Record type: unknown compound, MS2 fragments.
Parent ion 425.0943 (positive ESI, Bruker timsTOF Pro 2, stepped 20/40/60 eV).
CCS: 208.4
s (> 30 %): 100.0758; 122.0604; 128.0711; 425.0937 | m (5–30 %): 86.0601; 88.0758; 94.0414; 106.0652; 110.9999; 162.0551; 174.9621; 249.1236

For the [M+H]+ case the neutral comes to 425.0943 - 1.0073 = 424.0870 Da.
Of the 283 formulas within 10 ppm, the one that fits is C19H21ClN2O5S (+2.5 ppm, RDBE 10).
Reading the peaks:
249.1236 C13H17N2O3+, loss of C6H5ClO2S
174.9621 C6H4ClO2S+, loss of C13H18N2O3
128.0711 C6H10NO2+, loss of C13H12ClNO3S
122.0604 C7H8NO+, loss of C12H14ClNO4S
110.9999 C6H4Cl+, loss of C13H18N2O5S
106.0652 C7H8N+, loss of C12H14ClNO5S
100.0758 C5H10NO+, loss of C14H12ClNO4S; methylene-morpholinium
88.0758 C4H10NO+, loss of C15H12ClNO4S
86.0601 C4H8NO+, loss of C15H14ClNO4S
Structural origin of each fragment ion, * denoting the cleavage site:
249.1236 *N(C)c1ccc(OCC(=O)N2CCOCC2)cc1
174.9621 *S(=O)(=O)c1ccc(Cl)cc1
128.0711 *CC(=O)N1CCOCC1
122.0604 *Oc1ccc(N(*)C)cc1
Assigned: 4-chloro-N-methyl-N-{4-[2-(morpholin-4-yl)-2-oxoethoxy]phenyl}benzene-1-sulfonamide / C19H21ClN2O5S / CN(c1ccc(OCC(=O)N2CCOCC2)cc1)S(=O)(=O)c1ccc(Cl)cc1
